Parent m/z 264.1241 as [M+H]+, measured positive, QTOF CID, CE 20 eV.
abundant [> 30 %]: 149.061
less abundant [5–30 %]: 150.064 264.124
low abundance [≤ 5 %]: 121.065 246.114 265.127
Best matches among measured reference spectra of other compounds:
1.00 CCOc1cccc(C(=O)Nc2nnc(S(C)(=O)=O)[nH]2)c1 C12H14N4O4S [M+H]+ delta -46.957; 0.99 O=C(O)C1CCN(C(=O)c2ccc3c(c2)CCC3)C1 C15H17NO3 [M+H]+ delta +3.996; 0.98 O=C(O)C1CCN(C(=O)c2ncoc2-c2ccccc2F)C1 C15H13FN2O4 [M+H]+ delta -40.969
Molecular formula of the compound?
C14H17NO4
Major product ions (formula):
149.061 C9H9O2+
Connectivity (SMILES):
CCOc1cccc(C(=O)N2CCC(C(=O)O)C2)c1
Name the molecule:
1-(3-ethoxybenzoyl)pyrrolidine-3-carboxylic acid
